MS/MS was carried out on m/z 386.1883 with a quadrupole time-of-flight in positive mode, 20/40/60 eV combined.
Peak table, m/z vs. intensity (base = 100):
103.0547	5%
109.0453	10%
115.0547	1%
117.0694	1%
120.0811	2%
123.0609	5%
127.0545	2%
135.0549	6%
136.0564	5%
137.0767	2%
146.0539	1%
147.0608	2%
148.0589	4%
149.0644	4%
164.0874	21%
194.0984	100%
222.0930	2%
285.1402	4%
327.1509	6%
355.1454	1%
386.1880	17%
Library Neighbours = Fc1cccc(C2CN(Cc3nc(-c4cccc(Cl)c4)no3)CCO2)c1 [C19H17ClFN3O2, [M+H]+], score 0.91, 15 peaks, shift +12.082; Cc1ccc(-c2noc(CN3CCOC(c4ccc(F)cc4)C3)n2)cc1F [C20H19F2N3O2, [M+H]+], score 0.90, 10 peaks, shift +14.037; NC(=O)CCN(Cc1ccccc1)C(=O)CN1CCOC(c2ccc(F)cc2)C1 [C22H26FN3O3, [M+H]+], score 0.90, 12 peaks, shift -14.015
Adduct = [M+H]+
Candidate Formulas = C15H30Cl2FN5O (-0.3 ppm), C21H24FN3O3 (+2.2 ppm), C19H32NO3PS (-7.9 ppm); 74 CHNOPSFCl formulas within 10 ppm
Formula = C21H24FN3O3
Fragments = 327.1509 C19H20FN2O2+, 285.1402 C17H18FN2O+, 194.0984 C11H13FNO+, 164.0874 C10H11FN+, 136.0564 C8H7FN+, 123.0609 C8H8F+, 109.0453 C7H6F+, 103.0547 C8H7+
Smiles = CNC(=O)C(NC(=O)CN1CCOC(c2cccc(F)c2)C1)c1ccccc1
